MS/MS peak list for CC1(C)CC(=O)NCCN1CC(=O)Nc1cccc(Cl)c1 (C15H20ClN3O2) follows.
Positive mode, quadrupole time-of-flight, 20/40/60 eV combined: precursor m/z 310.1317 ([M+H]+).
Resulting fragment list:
strong (>30%): 126.0916 [C7H12NO+] 310.1318 [C15H21ClN3O2+] 86.0600 [C4H8NO+]
medium (5-30%): 225.0794 [C11H14ClN2O+] 83.0490 [C5H7O+] 99.0554 [C4H7N2O+] 155.1182 [C8H15N2O+] 183.1133 [C9H15N2O2+] 293.1067 [C15H18ClN2O2+]
weak (<5%): 82.0651 [C5H8N+] 70.0651 [C4H8N+]
CCS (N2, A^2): 178.9
